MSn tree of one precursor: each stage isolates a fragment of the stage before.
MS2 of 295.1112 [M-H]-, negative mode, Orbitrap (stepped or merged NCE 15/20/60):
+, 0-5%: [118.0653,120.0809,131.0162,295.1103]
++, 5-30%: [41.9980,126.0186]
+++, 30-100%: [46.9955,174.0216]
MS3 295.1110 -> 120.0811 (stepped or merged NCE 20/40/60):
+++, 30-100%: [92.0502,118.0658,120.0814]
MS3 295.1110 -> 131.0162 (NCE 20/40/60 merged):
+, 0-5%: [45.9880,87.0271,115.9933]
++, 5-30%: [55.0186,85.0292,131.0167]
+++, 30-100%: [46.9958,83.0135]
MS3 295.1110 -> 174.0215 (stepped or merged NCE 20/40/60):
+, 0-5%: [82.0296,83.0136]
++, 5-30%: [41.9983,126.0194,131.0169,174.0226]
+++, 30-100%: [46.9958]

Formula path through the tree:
C14H19N2O3S- -(C6H9NO3S)-> C8H10N-
C14H19N2O3S- -(C9H12N2O)-> C5H7O2S-
formula: C14H20N2O3S
smiles: CCN(C(=O)NC(CCSC)C(=O)O)c1ccccc1
